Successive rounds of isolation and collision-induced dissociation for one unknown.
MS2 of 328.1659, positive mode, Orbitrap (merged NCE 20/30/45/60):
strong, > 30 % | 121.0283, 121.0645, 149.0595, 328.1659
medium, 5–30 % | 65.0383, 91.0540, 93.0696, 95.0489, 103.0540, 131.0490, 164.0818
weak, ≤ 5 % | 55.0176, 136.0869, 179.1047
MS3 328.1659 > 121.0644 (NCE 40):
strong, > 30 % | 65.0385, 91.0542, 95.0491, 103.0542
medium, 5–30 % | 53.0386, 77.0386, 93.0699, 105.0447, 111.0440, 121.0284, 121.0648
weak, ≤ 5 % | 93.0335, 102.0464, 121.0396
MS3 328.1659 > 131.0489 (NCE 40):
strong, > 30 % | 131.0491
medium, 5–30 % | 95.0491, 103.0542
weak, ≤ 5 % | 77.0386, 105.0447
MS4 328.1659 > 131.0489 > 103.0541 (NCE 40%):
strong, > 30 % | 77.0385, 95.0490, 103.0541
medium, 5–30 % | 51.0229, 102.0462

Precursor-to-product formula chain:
C18H22N3O3+ -(C10H13N3O2)-> C8H9O+
C18H22N3O3+ -(C9H15N3O2)-> C9H7O+ -(CO)-> C8H7+
adduct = [M+H]+
formula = C18H21N3O3
smiles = CCOc1ccccc1C(=O)N1CCN(C)c2nc(OC)ccc21
